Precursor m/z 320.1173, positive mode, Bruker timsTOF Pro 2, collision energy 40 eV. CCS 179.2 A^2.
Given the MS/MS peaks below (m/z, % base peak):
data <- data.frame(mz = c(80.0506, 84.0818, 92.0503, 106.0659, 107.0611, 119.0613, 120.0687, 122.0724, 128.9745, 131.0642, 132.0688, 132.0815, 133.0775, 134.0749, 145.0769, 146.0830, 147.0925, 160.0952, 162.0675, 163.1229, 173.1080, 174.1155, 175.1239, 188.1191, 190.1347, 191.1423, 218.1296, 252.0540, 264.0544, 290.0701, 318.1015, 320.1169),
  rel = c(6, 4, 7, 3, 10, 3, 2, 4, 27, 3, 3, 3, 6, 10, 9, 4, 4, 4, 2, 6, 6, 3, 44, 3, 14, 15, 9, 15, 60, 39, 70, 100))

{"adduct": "[M+H]+", "formula": "C16H18ClN3O2", "smiles": "O=C(NCc1ccnc(N2CCCCC2)c1)c1ccc(Cl)o1"}
